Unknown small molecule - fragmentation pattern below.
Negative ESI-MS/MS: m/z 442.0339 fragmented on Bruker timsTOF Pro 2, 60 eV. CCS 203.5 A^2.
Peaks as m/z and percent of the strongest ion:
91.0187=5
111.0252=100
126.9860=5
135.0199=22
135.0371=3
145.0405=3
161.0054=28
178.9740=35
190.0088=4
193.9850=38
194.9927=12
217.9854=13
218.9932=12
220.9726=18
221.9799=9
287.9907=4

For [M-H]- the neutral molecule weighs 442.0339 + 1.0073 = 443.0412.
320 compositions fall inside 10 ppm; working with C20H14FN3O4S2 (+0.5 ppm; RDBE 15).
Assigned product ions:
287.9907 C12H6N3O2S2-, loss of C8H7FO2
221.9799 C8H4N3OS2-, loss of C12H9FO3
217.9854 C9H4N3S2-, loss of C11H9FO4
193.9850 C7H4N3S2-, loss of C13H9FO4
178.9740 C7H3N2S2-, loss of C13H10FNO4
111.0252 C6H4FO-, loss of C14H9N3O3S2
91.0187 C6H3O-, loss of C14H10FN3O3S2
The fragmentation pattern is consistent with O=C(COc1ccccc1F)Nc1nc(-c2cccs2)c(NC(=O)c2ccco2)s1, formula C20H14FN3O4S2.
